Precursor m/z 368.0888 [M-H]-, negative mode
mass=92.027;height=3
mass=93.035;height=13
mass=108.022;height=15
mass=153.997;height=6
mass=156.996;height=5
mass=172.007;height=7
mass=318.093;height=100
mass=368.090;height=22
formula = C16H17F2N3O3S
fragments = 318.093 C15H16N3O3S-, 172.007 C6H6NO3S-, 93.035 C6H5O-
smiles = O=S(=O)(NC1CCN(c2ccccn2)C1)c1ccccc1OC(F)F
name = 2-(difluoromethoxy)-N-[1-(pyridin-2-yl)pyrrolidin-3-yl]benzene-1-sulfonamide
instrument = Bruker timsTOF Pro 2
collision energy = 20/40/60 eV combined
ccs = 180.5
